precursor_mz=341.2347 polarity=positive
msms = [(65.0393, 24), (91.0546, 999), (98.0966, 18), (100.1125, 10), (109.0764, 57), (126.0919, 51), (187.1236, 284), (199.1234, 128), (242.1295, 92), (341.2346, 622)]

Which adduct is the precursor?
[M+H]+
Give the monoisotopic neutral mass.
340.2263
State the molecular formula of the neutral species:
C20H28N4O
Ring/double-bond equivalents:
9
Write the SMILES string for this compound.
c1(C)c(CNC(=O)N2CCCCCC2)c(C)nn1Cc1ccccc1
Instrument:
Bruker timsTOF Pro 2
Energy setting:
20/40/60 eV combined
CCS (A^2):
188.7
